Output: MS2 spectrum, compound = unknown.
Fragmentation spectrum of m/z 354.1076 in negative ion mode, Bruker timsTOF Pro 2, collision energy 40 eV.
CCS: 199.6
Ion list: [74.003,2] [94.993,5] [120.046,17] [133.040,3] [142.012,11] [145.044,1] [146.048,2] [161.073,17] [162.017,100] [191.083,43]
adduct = [M-H]-
neutral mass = 355.1144
formula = C16H16F3N3O3
rdbe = 9
smiles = c1(C(=O)NC(C)(C)COc2ccc(C(F)(F)F)cn2)ccc(O)nc1
